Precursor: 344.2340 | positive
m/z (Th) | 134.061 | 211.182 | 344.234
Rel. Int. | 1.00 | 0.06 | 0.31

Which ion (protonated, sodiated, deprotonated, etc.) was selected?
[M+H]+
Candidate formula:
C20H29N3O2
Which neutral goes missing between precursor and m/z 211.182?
C8H7NO
Give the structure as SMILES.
CNc1ccccc1C(=O)N1CCC(NC(=O)CC2CCCC2)CC1
Instrument:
Bruker timsTOF Pro 2
CE:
20 eV
Collision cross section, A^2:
183.2
